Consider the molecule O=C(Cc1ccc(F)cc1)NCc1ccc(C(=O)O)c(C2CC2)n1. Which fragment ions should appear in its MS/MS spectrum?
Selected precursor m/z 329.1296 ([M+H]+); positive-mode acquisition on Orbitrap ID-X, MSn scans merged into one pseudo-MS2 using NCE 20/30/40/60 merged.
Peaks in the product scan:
83.029	108
89.039	79	C7H5+
90.046	58	C7H6+
95.049	91
103.054	209	C8H7+
105.070	56
109.045	541	C7H6F+
117.057	216	C8H7N+
130.065	343	C9H8N+
131.073	447	C9H9N+
132.081	64	C9H10N+
158.060	88	C10H8NO+
176.071	48	C10H10NO2+
193.097	999	C10H13N2O2+
194.081	340
329.129	311	C18H18FN2O3+
